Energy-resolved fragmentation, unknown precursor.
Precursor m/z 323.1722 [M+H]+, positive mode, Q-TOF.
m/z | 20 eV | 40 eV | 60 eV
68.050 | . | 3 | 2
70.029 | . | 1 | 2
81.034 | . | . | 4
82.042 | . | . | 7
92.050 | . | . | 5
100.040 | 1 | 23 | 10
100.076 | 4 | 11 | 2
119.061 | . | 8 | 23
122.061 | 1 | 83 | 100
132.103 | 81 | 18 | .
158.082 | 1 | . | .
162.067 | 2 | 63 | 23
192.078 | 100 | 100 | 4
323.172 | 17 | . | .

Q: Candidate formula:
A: C15H22N4O4
Q: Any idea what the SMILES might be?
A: COC1CN(C(=O)NCc2ncc3c(n2)CCOC3)CC1OC
Q: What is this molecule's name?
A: (3R,4S)-3,4-dimethoxy-N-({5H,7H,8H-pyrano[4,3-d]pyrimidin-2-yl}methyl)pyrrolidine-1-carboxamide
